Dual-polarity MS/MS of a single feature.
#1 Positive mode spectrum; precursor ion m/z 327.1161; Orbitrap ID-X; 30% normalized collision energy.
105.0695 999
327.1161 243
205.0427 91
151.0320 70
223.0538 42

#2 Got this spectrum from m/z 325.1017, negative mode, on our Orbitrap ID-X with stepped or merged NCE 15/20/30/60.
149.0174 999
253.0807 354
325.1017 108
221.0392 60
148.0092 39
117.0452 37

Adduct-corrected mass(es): 326.1088 from 327.1161 as [M+H]+, 326.1090 from 325.1017 as [M-H]-.
Molecular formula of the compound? C18H18N2O2S. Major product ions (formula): from the [M-H]- precursor, 253.0807 C15H13N2S-, 221.0392 C10H9N2O2S-, 149.0174 C7H5N2S-, 148.0092 C7H4N2S-, 117.0452 C7H5N2-. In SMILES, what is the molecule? n1c(SCCc2ccccc2)n(CCC(=O)O)c2ccccc12.
